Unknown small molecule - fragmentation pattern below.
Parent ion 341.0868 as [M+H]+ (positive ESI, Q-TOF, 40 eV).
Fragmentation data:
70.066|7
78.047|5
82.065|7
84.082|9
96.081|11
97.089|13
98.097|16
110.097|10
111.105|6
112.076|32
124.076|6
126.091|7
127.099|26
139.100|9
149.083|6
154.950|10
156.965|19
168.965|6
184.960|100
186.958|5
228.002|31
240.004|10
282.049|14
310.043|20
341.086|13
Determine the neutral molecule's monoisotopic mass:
340.0786
Looking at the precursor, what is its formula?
C15H22BrN2O2+
Annotated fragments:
228.002 C9H11BrNO+; 184.960 C7H6BrO+; 112.076 C6H10NO+
Annotate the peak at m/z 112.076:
C6H10NO+
Which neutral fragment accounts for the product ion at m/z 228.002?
C6H11NO
State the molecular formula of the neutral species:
C15H21BrN2O2
Index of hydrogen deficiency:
6
Annotated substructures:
amide, secondary amine, benzene ring, piperidine, aryl bromide
In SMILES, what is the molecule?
CNCC1CCCN(C(=O)COc2ccc(Br)cc2)C1
Annotated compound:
2-(4-bromophenoxy)-1-{3-[(methylamino)methyl]piperidin-1-yl}ethan-1-one
